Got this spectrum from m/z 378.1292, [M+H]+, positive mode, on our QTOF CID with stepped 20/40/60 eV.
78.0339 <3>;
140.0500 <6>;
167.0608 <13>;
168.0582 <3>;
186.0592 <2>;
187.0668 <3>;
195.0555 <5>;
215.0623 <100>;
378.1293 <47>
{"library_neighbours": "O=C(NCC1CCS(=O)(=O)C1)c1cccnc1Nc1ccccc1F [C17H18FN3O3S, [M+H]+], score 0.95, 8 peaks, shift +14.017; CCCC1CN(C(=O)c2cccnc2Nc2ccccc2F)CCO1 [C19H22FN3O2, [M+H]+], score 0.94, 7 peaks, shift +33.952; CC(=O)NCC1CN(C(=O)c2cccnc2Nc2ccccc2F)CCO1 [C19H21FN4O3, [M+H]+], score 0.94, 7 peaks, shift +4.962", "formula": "C18H20FN3O3S", "precursor_ion": "C18H21FN3O3S+", "fragments": "215.0623 C12H8FN2O+; 195.0555 C12H7N2O+; 167.0608 C11H7N2+; 78.0339 C5H4N+", "rdbe": "10", "groups": "amide; sulfone; aniline nitrogen; benzene ring; pyridine; aryl fluoride", "smiles": "c1ccc(F)c(Nc2ncccc2C(=O)N2CCS(=O)(=O)C(C)(C)C2)c1"}
